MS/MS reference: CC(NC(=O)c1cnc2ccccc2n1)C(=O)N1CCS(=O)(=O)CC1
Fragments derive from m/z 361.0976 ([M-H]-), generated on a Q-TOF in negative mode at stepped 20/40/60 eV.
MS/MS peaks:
90.986 7 C2H3O2S-
102.035 9
111.056 8 C5H7N2O-
113.035 7 C4H5N2O2-
129.046 17 C8H5N2-
138.043 7 C6H6N2O2-
139.051 14 C6H7N2O2-
157.073 2
200.083 11 C11H10N3O-
243.089 99 C12H11N4O2-
269.105 100 C14H13N4O2-
361.099 18 C16H17N4O4S-
Ion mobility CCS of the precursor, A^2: 182.1
